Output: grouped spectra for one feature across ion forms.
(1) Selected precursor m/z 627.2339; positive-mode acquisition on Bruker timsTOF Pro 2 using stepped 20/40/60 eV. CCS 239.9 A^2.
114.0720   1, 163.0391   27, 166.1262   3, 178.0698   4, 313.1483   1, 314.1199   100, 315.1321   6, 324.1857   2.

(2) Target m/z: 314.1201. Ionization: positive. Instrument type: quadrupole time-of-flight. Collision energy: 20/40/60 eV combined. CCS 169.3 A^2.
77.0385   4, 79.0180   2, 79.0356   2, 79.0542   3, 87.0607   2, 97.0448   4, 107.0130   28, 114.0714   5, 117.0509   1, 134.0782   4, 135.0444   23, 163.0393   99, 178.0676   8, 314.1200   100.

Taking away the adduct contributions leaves 313.1133 from 627.2339 as [2M+H]+; 313.1128 from 314.1201 as [M+H]+.
formula	C15H17F2NO4
fragments	from the [M+H]+ precursor, 178.0676 C7H10F2NO2+; 163.0393 C9H7O3+; 135.0444 C8H7O2+; 114.0714 C6H9FN+; 107.0130 C6H3O2+
smiles	C1CN(C(=O)c2ccc3c(c2)OCCO3)CCC1(O)C(F)F
